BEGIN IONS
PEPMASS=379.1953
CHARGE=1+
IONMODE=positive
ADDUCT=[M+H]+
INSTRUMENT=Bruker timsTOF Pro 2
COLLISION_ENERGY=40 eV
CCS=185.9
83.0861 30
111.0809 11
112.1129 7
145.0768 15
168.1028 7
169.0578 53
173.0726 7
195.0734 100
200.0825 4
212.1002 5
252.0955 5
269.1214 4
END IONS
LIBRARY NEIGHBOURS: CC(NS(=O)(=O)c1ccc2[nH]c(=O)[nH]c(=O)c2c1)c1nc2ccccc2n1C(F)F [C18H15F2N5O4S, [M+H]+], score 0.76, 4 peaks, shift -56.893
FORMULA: C19H24F2N4O2
FRAGMENTS: 252.0955 C12H12F2N3O+; 212.1002 C10H12F2N3+; 195.0734 C10H9F2N2+; 169.0578 C8H7F2N2+; 168.1028 C9H14NO2+; 112.1129 C7H14N+; 111.0809 C7H11O+; 83.0861 C6H11+
SMILES: CC(NC(=O)CNC(=O)C1CCCCC1)c1nc2ccccc2n1C(F)F
NAME: 2-(cyclohexylformamido)-N-{1-[1-(difluoromethyl)-1H-1,3-benzodiazol-2-yl]ethyl}acetamide
